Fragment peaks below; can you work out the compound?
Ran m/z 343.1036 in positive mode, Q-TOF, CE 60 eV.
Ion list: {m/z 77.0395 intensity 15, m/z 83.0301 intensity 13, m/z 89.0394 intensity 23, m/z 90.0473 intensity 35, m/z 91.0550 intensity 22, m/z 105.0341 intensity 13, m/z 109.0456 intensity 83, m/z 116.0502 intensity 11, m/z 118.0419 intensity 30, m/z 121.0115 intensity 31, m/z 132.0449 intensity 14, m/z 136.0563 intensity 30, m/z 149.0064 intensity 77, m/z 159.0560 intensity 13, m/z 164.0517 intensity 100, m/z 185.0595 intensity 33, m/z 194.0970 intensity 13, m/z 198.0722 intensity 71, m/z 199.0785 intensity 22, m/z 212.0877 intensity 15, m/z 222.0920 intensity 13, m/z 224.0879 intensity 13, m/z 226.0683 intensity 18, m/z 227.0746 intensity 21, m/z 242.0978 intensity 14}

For [M+H]+ the neutral molecule weighs 343.1036 - 1.0073 = 342.0963.
Elemental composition C17H15FN4OS (+3.7 ppm, RDBE 12), picked from 88 formulas within 10 ppm.
Taking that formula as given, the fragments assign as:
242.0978 C15H13FNO+, loss of C2H3N3S
226.0683 C14H12NS+, loss of C3H4FN3O
222.0920 C15H12NO+, loss of C2H4FN3S
212.0877 C14H11FN+, loss of C3H5N3OS
198.0722 C13H9FN+, loss of C4H7N3OS
149.0064 C8H5OS+, loss of C9H11FN4
136.0563 C8H7FN+, loss of C9H9N3OS
132.0449 C8H6NO+, loss of C9H10FN3S
109.0456 C7H6F+, loss of C10H10N4OS; fluorobenzyl
Substructure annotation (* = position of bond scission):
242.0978 *Cc1ccccc1C(=O)Nc1ccc(F)c(C)c1
222.0920 *Cc1ccccc1C(=O)Nc1ccc(*)c(C)c1
149.0064 *SCc1ccccc1C(*)=O
109.0456 *c1ccc(F)c(C)c1
Pretty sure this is Cc1cc(NC(=O)c2ccccc2CSc2nnc[nH]2)ccc1F - formula checks out as C17H15FN4OS.
